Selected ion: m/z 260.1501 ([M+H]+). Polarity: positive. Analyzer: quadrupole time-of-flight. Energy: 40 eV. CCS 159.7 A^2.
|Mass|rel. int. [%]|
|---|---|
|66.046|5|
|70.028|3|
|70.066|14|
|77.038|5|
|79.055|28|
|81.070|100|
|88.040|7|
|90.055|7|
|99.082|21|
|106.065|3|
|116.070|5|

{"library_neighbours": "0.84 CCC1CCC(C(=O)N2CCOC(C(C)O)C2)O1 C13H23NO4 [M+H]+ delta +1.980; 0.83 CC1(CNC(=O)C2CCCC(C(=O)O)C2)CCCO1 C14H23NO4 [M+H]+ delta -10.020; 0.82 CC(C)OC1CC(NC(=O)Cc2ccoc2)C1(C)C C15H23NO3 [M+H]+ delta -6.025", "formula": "C12H21NO5", "fragments": "116.070 C5H10NO2+; 99.082 C6H11O+; 90.055 C3H8NO2+; 88.040 C3H6NO2+; 81.070 C6H9+; 79.055 C6H7+; 77.038 C6H5+; 70.066 C4H8N+", "name": "(2R)-2-{2-[(oxan-2-yl)methoxy]propanamido}propanoic acid", "smiles": "CC(NC(=O)C(C)OCC1CCCCO1)C(=O)O"}
